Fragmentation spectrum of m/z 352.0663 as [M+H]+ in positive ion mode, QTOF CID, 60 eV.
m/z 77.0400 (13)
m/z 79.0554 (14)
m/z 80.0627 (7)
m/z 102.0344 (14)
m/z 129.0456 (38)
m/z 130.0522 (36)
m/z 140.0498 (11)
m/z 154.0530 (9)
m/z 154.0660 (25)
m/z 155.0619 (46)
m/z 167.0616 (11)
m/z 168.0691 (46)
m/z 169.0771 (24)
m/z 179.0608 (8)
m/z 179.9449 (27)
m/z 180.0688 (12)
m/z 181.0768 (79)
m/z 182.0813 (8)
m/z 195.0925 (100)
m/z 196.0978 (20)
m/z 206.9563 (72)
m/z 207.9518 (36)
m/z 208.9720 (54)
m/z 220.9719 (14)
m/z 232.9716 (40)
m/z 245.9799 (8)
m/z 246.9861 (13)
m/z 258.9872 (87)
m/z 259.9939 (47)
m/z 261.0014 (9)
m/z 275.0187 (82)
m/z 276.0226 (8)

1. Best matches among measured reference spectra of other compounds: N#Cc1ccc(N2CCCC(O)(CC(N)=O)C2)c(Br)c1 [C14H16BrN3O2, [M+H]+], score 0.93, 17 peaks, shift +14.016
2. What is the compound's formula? C15H18BrN3O2
3. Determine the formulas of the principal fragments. 275.0187 C13H12BrN2+; 258.9872 C12H8BrN2+; 206.9563 C8H4BrN2+; 195.0925 C13H11N2+; 181.0768 C12H9N2+
4. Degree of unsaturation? 8
5. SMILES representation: CNC(=O)CC1(O)CCCN(c2ccc(C#N)cc2Br)C1
6. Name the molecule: 2-[1-(2-bromo-4-cyanophenyl)-3-hydroxypiperidin-3-yl]-N-methylacetamide
